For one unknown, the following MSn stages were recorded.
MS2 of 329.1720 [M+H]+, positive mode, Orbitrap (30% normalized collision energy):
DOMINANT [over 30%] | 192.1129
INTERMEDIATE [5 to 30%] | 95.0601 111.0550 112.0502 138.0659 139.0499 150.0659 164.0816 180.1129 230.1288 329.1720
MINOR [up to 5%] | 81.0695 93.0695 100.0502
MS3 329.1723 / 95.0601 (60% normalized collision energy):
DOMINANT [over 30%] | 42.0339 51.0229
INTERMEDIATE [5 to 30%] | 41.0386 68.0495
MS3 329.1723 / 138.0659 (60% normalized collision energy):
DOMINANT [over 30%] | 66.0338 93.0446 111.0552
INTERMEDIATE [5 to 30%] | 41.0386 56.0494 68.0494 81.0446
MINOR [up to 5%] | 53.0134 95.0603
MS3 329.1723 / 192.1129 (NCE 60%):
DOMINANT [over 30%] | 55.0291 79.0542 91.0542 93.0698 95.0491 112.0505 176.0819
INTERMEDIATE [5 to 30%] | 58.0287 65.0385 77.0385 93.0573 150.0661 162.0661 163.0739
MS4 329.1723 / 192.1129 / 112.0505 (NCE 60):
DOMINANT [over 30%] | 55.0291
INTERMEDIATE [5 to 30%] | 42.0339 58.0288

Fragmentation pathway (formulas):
C16H21N6O2+, minus C11H14N4O2 gives C5H7N2+
C16H21N6O2+, minus C10H13N3O gives C6H8N3O+
C16H21N6O2+, minus C6H7N3O gives C10H14N3O+, minus C6H8 gives C4H6N3O+
Formula	C16H20N6O2
Smiles	Cc1ccnc(C(=O)N2CCC(C3CC3)C2c2n[nH]c(=O)n2C)n1
